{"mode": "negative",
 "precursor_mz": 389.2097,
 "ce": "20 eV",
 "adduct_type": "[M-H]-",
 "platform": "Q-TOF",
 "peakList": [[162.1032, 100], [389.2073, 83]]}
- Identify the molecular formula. C22H26N6O
- For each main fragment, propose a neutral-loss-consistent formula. 162.1032 C9H12N3-
- Which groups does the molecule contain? urea, benzene ring, pyridine, piperazine, pyrazole
- Inferred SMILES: CCc1c(NC(=O)N2CCN(c3ccncc3)CC2)cnn1-c1cccc(C)c1
